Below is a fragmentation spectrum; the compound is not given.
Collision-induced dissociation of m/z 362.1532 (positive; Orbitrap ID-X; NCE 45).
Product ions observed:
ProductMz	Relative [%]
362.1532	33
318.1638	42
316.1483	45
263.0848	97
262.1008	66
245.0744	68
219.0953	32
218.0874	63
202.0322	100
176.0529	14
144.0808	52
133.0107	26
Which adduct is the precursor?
[M+H]+
Anyone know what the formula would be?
C18H23N3O3S
Identify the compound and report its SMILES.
C(NC(=O)Cc1csc(-c2ccnc(CCC)c2)n1)(C(=O)O)C(C)C
